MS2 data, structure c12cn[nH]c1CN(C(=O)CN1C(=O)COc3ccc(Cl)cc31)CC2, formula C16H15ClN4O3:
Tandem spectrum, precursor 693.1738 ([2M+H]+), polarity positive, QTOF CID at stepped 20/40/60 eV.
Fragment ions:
       m/e     height        Ion
   124.088         40   C6H10N3+
   168.023          9  C8H7ClNO+
   196.017         45 C9H7ClNO2+
   224.012         34 C10H7ClNO3+
   347.091        100 C16H16ClN4O3+
